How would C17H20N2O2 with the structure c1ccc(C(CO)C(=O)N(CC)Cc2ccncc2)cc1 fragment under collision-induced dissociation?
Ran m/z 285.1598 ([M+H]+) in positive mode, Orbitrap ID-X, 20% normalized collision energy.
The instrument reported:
[135.0916,27] [C8H11N2+] [255.1497,100] [C16H19N2O+] [267.1498,23] [C17H19N2O+] [285.1606,999] [C17H21N2O2+]
